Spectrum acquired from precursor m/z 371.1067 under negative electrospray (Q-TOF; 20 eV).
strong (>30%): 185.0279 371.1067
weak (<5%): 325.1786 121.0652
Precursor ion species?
[M-H]-
Which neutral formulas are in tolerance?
C19H20N2O4S (-1.1 ppm), C13H19F3N2O7 (-1.2 ppm), C9H16ClF3N10O (-2.5 ppm), C21H22Cl2N2 (-5.4 ppm); 129 CHNOPSFCl formulas within 10 ppm
What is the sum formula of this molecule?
C19H20N2O4S
Fragment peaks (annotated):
185.0279 C8H9O3S-
Q: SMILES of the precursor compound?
CCc1cc(=O)c2cc(NS(=O)(=O)c3cccc(COC)c3)ccc2[nH]1
